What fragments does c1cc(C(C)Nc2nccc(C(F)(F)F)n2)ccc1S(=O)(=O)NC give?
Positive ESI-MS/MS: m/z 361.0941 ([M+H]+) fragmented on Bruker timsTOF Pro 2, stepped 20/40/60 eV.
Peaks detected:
77.039:26[C6H5+] 94.040:100[C4H4N3+] 103.055:33[C8H7+] 106.066:23 107.073:21 117.026:131 118.066:42[C8H8N+] 119.073:189 121.065:43 134.097:607 144.037:358[C5H4F2N3+] 164.043:999[C5H5F3N3+] 198.059:199[C9H12NO2S+] 266.090:26[C13H11F3N3+] 361.095:269[C14H16F3N4O2S+]
Collision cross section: 182.6
